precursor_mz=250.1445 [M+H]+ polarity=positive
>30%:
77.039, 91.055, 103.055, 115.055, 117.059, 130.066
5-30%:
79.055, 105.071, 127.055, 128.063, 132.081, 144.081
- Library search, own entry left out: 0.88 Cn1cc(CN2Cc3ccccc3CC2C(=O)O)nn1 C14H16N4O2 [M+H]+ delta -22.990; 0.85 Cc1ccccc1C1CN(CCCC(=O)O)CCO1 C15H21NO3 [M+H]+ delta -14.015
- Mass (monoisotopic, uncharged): 249.1365
- Neutral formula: C14H19NO3
- Exercise: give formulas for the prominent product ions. 130.066 C9H8N+; 128.063 C10H8+; 117.059 C8H7N+; 115.055 C9H7+; 105.071 C8H9+; 103.055 C8H7+; 91.055 C7H7+; 77.039 C6H5+
- Which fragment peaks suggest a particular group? 91.055 = benzyl/tropylium, 77.039 = phenyl
- Total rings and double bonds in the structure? 6
- Proposed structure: CC1CN(C(C)C(=O)O)CC(c2ccccc2)O1
- Instrument: Bruker timsTOF Pro 2
- Which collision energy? 60 eV
- Collision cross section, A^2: 160.7
